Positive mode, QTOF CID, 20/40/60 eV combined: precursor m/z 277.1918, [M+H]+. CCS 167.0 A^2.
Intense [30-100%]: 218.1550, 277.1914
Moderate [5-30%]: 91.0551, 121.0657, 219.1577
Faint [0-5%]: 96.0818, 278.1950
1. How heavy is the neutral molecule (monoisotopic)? 276.1838
2. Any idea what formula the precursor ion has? C16H25N2O2+
3. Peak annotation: 218.1550 C14H20NO+; 121.0657 C8H9O+; 91.0551 C7H7+
4. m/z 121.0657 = C8H9O+
5. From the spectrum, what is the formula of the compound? C16H24N2O2
6. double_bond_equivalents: 6
7. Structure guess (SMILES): COc1ccccc1CC1CCCN(CCC(N)=O)C1
